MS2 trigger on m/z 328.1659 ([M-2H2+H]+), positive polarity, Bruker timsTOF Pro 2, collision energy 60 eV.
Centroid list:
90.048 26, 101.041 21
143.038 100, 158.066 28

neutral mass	331.1896
formula	C18H25N3O3
rdbe	8
smiles	CC1(O)CCCN(CC(=O)N2c3ccccc3NC(=O)C2(C)C)C1
